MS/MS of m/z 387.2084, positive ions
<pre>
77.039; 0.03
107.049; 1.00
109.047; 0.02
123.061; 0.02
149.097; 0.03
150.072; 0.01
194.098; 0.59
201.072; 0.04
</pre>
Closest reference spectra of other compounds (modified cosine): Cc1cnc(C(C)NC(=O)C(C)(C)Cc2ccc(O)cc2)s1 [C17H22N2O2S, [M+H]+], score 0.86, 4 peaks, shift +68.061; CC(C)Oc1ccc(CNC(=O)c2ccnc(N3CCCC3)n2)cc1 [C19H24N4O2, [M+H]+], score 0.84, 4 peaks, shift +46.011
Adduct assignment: [M+H]+
So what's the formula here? C22H27FN2O3
Q: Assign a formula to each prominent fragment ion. 194.098 C11H13FNO+, 107.049 C7H7O+
Compound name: 2-(2-fluorophenyl)-2-(morpholin-4-yl)-N-{[4-(propan-2-yloxy)phenyl]methyl}acetamide
Enter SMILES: CC(C)Oc1ccc(CNC(=O)C(c2ccccc2F)N2CCOCC2)cc1
MS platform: Bruker timsTOF Pro 2
Energy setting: 40 eV
Collision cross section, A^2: 199.2
